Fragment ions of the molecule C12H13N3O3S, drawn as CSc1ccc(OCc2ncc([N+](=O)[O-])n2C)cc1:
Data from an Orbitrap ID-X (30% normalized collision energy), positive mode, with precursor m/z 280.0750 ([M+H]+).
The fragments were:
HIGH at m/z 55.0415 / 140.0291 [C7H8OS+] / 140.0453 [C5H6N3O2+] / 141.0532 [C5H7N3O2+].
MID at m/z 110.0473 [C5H6N2O+] / 111.0426 [C4H5N3O+] / 233.0794 [C11H11N3O3+].
LOW at m/z 125.0054 [C6H5OS+] / 153.0366 [C8H9OS+] / 187.0870 [C11H11N2O+] / 201.1025 / 280.0761 [C12H14N3O3S+].
